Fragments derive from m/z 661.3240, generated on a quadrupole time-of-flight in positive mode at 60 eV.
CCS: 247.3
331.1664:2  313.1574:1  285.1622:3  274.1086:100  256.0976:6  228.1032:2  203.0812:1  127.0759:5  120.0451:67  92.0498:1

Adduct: [2M+H]+
Formula: C18H22N2O4
Fragments: 274.1086 C15H16NO4+, 256.0976 C15H14NO3+, 127.0759 C7H11O2+, 120.0451 C7H6NO+
Name: 1-({[4-(cyclopropylcarbamoyl)phenyl]carbamoyl}methyl)cyclopentane-1-carboxylic acid
Smiles: c1cc(NC(=O)CC2(C(=O)O)CCCC2)ccc1C(=O)NC1CC1
